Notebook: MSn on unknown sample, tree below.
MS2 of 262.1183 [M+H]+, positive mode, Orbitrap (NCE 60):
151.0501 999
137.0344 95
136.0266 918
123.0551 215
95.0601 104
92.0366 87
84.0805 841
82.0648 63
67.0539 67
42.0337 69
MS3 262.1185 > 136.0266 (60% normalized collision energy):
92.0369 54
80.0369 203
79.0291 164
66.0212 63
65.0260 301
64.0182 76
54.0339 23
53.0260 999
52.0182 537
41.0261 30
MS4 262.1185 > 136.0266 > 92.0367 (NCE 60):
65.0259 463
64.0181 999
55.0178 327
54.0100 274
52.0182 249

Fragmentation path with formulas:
C13H16N3O3+ -(C7H12NO)-> C6H4N2O2+ -(CO2)-> C5H4N2+
Question: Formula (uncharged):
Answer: C13H15N3O3
Question: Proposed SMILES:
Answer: COc1ncccc1N1C(=O)N2CCCC2(C)C1=O
